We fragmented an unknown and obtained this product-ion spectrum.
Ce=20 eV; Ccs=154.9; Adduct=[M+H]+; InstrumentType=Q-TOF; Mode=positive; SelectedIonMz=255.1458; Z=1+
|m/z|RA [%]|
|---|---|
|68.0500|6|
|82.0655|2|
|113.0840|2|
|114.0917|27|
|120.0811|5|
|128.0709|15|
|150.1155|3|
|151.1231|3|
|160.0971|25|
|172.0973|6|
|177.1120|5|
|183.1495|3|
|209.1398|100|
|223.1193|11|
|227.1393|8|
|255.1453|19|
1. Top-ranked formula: C11H18N4O3
2. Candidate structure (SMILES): C1CCN(Cc2cn(C)nn2)C1(COC)C(=O)O
